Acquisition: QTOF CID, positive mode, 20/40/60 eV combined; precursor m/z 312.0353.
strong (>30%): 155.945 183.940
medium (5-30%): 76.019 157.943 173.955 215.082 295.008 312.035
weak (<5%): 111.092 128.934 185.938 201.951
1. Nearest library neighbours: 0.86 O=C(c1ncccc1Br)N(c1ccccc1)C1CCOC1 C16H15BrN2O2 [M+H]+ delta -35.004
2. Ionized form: [M+H]+
3. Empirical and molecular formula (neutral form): C12H14BrN3O2
4. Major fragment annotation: 215.082 C12H11N2O2+; 183.940 C6H3BrNO+; 155.945 C5H3BrN+
5. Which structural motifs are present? amide, pyridine, pyrrolidine, aryl bromide
6. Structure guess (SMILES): CC1CN(C(=O)c2ncccc2Br)CC1C(N)=O
